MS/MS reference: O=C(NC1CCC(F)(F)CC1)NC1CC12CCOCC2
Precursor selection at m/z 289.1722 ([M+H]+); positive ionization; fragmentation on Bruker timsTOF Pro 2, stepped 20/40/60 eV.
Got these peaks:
128.1081 100 C7H14NO+
111.0815 72 C7H11O+
289.1729 29 C14H23F2N2O2+
81.0703 16 C6H9+
110.0974 12 C7H12N+
77.0390 10 C6H5+
79.0546 9 C6H7+
93.0705 9
82.0653 8 C5H8N+
99.0614 8 C6H8F+
91.0548 7
191.0999 4 C8H13F2N2O+
98.0974 3 C6H12N+
179.1003 3 C7H13F2N2O+
136.0943 3 C6H12F2N+
95.0735 2 C6H9N+
